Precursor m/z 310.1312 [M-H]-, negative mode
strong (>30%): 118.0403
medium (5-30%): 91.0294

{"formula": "C16H17N5O2", "smiles": "n1nc2ccccn2c1CNC(=O)NCc1ccc(OC)cc1", "instrument": "Orbitrap ID-X", "collision_energy": "NCE 60%"}
